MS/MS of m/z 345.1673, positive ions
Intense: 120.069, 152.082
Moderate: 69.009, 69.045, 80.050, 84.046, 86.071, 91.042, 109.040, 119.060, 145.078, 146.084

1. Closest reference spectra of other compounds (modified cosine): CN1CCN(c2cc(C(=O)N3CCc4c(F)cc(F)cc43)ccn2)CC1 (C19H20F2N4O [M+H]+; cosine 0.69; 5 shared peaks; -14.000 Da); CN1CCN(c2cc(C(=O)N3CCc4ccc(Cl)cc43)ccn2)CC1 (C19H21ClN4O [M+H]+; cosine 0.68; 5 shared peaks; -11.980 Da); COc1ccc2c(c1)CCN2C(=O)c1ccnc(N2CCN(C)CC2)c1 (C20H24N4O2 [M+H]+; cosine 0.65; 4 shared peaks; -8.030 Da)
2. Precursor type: [M+H]+
3. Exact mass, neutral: 344.1597
4. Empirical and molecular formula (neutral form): C16H20N6O3
5. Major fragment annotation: 152.082 C7H10N3O+; 146.084 C9H10N2+; 120.069 C7H8N2+; 119.060 C7H7N2+; 109.040 C5H5N2O+
6. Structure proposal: N1(c2ccc([N+](=O)[O-])cn2)CCN(c2nc(C)cc(OCC)n2)CC1
7. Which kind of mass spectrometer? Bruker timsTOF Pro 2
8. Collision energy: 60 eV
9. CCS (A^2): 185.9
